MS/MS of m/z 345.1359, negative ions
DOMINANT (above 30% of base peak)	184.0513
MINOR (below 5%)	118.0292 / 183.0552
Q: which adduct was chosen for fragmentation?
[M-H]-
Empirical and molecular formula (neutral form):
C20H18N4O2
Major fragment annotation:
184.0513 C10H6N3O-
Degrees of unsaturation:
14
Inferred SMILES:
CNC(=O)CC(Nc1ncnc2c1oc1ccccc12)c1ccccc1
Which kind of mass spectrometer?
Bruker timsTOF Pro 2
CE:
40 eV
CCS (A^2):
196.0
